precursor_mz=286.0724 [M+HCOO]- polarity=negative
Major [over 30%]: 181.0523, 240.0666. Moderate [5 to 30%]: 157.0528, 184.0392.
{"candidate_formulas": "C14H11NO3 (+1.3 ppm), C12H13F2NS (+2.2 ppm), C6H15N3O5S (+4.0 ppm), C9H12ClN5O (+4.8 ppm); 10 CHNOPSFCl formulas within 5 ppm", "formula": "C14H11NO3", "smiles": "COC(=O)c1cc(O)c2[nH]c3ccccc3c2c1", "name": "Clausine E", "reported_from": "Clausena excavata, Clausena anisata, Clausena harmandiana, among others", "instrument": "Orbitrap ID-X", "collision_energy": "NCE 15/20/60 merged"}
